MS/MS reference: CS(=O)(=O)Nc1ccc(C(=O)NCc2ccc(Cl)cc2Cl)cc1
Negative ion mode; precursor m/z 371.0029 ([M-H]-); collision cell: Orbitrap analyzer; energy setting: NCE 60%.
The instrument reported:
292.0163 (4), 255.0321 (4), 220.0635 (12), 170.0275 (5), 134.0482 (13), 117.0454 (100), 116.0375 (7), 92.0501 (53), 91.0423 (6), 76.9698 (19), 63.9620 (6), 41.9981 (15)
